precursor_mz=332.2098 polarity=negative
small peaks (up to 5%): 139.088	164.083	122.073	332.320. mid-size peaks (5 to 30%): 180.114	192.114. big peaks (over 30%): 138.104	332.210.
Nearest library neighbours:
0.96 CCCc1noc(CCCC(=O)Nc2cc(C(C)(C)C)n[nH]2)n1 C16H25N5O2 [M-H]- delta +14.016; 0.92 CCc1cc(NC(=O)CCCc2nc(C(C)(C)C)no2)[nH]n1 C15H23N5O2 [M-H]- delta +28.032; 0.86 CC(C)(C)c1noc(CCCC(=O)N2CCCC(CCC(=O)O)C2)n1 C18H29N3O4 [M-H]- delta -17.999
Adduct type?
[M-H]-
Formulas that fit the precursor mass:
C17H27N5O2 (+1.8 ppm), C15H32N3O3P (-3.2 ppm), C12H28ClN9 (+4.4 ppm), C12H27F4N5O (+5.7 ppm); 13 CHNOPSFCl formulas within 10 ppm
Which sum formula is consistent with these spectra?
C17H27N5O2
Ion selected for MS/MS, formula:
C17H26N5O2-
Does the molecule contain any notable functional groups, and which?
amide, pyrazole
Candidate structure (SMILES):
C(CC(=O)Nc1cc(C(C)(C)C)n[nH]1)Cc1nc(C(C)(C)C)no1
Instrument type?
Bruker timsTOF Pro 2
Collision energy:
stepped 20/40/60 eV
CCS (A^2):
200.3
